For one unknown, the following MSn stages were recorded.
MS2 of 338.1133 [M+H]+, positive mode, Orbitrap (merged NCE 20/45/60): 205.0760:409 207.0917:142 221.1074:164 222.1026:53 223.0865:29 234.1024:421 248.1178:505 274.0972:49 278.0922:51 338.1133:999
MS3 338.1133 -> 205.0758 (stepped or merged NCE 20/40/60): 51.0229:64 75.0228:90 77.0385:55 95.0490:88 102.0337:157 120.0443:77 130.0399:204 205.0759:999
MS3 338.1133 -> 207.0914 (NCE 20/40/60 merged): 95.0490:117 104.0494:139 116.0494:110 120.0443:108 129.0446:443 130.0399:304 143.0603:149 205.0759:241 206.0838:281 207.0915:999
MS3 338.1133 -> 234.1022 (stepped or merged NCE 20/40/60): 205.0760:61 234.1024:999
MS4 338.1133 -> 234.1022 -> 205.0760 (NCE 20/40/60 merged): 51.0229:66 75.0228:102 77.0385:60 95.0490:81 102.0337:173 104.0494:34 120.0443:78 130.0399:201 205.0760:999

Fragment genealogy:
C18H16N3O4+ -(C4H7NO4)-> C14H9N2+
C18H16N3O4+ -(C4H5NO4)-> C14H11N2+
C18H16N3O4+ -(C3H4O4)-> C15H12N3+ -(CH3N)-> C14H9N2+
1. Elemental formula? C18H15N3O4
2. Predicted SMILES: O=C(O)CC(Nc1nc(-c2ccccc2)nc2ccccc12)C(=O)O
